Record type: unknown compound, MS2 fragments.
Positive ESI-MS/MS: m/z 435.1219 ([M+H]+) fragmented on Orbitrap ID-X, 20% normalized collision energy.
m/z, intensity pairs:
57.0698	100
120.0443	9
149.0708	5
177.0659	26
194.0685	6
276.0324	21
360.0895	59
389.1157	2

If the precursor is [M+H]+, then M = 435.1219 - 1.0073 = 434.1146 Da.
Mass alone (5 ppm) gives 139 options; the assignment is C20H22N2O7S, error -0.3 ppm, RDBE 11.
Explained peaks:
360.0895 C18H18NO5S+, loss of glycine (C2H5NO2)
276.0324 C13H10NO4S+, loss of C7H13NO3
194.0685 C9H10N2O3+, loss of C11H13O4S
177.0659 C9H9N2O2+, loss of C11H14O5S
149.0708 C8H9N2O+, loss of C12H14O6S
120.0443 C7H6NO+, loss of C13H17NO6S
57.0698 C4H9+, loss of C16H14N2O7S; butyl cation
Which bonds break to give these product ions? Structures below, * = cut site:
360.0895 *C(=O)c1ccccc1NS(=O)(=O)c1ccc(OC(=O)C(C)(C)C)cc1
194.0685 *Nc1ccccc1C(=O)NCC(=O)O
177.0659 *Nc1ccccc1C(=O)NCC(*)=O
149.0708 *CNC(=O)c1ccccc1N*
What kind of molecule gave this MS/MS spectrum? Benzene and substituted derivatives / Benzoic acids and derivatives
Verdict: Sivelestat, formula C20H22N2O7S, SMILES CC(C)(C)C(=O)Oc1ccc(S(=O)(=O)Nc2ccccc2C(=O)NCC(=O)O)cc1.
